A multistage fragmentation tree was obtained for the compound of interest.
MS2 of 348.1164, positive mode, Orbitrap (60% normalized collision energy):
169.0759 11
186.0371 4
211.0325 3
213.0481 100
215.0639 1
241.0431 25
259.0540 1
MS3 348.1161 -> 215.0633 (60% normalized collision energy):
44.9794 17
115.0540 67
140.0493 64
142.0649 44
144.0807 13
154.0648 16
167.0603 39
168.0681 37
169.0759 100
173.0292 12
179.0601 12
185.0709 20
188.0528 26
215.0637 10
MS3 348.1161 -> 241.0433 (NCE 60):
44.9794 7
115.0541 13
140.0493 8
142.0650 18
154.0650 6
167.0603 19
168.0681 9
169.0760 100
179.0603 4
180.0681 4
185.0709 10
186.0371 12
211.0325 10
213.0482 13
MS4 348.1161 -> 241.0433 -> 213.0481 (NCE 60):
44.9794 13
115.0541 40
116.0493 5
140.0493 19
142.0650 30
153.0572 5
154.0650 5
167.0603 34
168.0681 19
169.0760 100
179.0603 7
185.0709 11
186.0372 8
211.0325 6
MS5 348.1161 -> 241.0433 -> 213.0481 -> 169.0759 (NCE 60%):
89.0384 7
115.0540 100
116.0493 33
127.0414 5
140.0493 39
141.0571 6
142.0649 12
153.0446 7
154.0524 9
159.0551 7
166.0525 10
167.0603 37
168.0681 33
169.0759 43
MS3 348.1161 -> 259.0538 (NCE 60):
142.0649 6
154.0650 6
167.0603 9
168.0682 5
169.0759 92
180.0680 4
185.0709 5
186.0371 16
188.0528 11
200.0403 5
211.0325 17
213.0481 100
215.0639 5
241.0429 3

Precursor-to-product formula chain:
C20H18N3OS+ -(C8H7NO)-> C12H11N2S+
C20H18N3OS+ -(C7H9N)-> C13H9N2OS+ -(CO)-> C12H9N2S+ -(CS)-> C11H9N2+
adduct	[M+H]+
formula	C20H17N3OS
smiles	Cc1cccc2cc3c(N)c(C(=O)NCc4ccccc4)sc3nc12
name	3-amino-8-methyl-N-(phenylmethyl)thieno[2,3-b]quinoline-2-carboxamide
